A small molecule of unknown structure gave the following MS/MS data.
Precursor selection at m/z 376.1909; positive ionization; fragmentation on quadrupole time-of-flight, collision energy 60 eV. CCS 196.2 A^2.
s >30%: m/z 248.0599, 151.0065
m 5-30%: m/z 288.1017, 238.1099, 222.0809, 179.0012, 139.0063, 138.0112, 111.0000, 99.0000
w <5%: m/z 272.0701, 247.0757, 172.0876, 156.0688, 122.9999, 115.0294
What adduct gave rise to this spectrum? [M+H]+. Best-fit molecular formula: C19H26ClN5O. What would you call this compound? 1-(2-chlorophenyl)-5-(propan-2-yl)-N-propyl-N-(pyrrolidin-3-yl)-1H-1,2,4-triazole-3-carboxamide. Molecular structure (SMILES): C(C)CN(C(=O)c1nc(C(C)C)n(-c2ccccc2Cl)n1)C1CCNC1.
